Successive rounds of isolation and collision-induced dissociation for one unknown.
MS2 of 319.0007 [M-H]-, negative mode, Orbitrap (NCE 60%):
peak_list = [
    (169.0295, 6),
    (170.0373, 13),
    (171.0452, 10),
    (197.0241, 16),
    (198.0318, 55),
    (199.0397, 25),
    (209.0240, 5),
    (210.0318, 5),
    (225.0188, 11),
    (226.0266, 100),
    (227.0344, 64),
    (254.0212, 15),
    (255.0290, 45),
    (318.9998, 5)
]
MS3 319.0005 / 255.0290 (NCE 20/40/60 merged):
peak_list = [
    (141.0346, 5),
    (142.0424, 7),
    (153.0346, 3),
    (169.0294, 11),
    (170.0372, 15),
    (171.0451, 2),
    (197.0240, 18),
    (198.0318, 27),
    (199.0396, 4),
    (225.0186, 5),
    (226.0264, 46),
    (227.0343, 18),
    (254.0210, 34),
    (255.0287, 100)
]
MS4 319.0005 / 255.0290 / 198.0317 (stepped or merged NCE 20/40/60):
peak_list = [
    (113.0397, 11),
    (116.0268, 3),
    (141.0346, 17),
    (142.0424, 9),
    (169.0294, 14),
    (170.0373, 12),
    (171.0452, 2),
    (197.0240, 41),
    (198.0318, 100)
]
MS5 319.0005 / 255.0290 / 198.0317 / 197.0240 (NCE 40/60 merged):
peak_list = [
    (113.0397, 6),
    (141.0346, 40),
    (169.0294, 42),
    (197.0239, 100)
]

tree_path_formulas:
C15H8ClO6-, minus CHClO gives C14H7O5-
Question: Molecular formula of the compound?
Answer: C15H9ClO6
Question: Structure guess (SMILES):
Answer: O=C1c2cc(CO)cc(O)c2C(=O)c2c1cc(O)c(Cl)c2O
